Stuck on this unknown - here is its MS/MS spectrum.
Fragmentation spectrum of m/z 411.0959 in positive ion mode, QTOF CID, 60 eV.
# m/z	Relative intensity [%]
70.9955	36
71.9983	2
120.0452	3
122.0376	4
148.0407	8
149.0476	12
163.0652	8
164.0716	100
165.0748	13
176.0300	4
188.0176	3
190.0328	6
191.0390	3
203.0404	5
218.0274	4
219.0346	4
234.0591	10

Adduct [M+H]+ -> M = 411.0959 - 1.0073 = 410.0886 Da
Elemental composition C20H18N4O2S2 (+3.7 ppm, RDBE 14), picked from 245 formulas within 10 ppm.
MS2 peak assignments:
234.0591 C12H12NO2S+, loss of C8H7N3S
218.0274 C11H8NO2S+, loss of C9H11N3S
190.0328 C10H8NOS+, loss of C10H11N3OS
Substructures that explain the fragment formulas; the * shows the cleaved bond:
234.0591 *Cc1csc(-c2ccc(OC)c(OC)c2)n1
218.0274 *c1csc(-c2ccc(OC)c(OC)c2)n1
On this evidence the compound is 3-({[2-(3,4-dimethoxyphenyl)-1,3-thiazol-4-yl]methyl}sulfanyl)-1-phenyl-1H-1,2,4-triazole (C20H18N4O2S2), SMILES COc1ccc(-c2nc(CSc3ncn(-c4ccccc4)n3)cs2)cc1OC.
